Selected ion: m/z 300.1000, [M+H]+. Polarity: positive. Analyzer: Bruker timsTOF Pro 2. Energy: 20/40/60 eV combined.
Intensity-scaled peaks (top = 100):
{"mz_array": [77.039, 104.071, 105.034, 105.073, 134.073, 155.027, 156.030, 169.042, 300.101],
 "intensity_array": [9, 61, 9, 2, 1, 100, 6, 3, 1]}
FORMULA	C14H18ClNO4
FRAGMENTS	155.027 C8H8ClO+, 105.034 C7H5O+, 104.071 C4H10NO2+, 77.039 C6H5+
DIAGNOSTIC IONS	77.039 = phenyl
RDBE	6
SMILES	OC(=O)C(C)N(C)C(=O)CCc1ccc(OC)c(Cl)c1
